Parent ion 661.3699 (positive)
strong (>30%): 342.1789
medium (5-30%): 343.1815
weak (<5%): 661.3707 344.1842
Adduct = [2M+Na]+
Formula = C17H25N3O3
Instrument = Bruker timsTOF Pro 2
Collision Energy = 20 eV
Ccs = 255.8
